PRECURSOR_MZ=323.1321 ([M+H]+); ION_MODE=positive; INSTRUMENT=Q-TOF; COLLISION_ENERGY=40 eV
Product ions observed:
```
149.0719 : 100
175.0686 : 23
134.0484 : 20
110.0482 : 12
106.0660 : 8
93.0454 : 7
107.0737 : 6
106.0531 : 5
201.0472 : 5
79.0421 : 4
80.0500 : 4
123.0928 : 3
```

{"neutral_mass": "322.1241", "formula": "C15H16F2N4O2", "fragments": "201.0472 C8H7F2N2O2+, 175.0686 C7H9F2N2O+, 106.0531 C6H6N2+, 80.0500 C5H6N+", "groups": "urea; pyridine", "smiles": "CC(NC(=O)Nc1cccc(OCC(F)F)n1)c1ccncc1"}
